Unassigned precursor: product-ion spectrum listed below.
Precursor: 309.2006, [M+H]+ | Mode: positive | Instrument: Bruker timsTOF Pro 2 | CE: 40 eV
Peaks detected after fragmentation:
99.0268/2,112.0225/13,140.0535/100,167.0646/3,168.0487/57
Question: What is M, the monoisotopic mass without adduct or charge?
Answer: 308.1922
Question: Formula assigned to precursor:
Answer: C17H29N2OS+
Question: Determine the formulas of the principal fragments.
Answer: 168.0487 C8H10NOS+; 167.0646 C8H11N2S+; 140.0535 C7H10NS+; 112.0225 C5H6NS+
Question: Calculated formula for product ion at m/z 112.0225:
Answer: C5H6NS+
Question: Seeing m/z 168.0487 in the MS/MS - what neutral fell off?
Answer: C9H19N
Question: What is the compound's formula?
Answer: C17H28N2OS
Question: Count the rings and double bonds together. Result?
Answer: 5
Question: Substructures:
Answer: amide, thiazole
Question: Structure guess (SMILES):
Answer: Cc1nc(CCCC(=O)NC2CCC(C(C)C)CC2)cs1
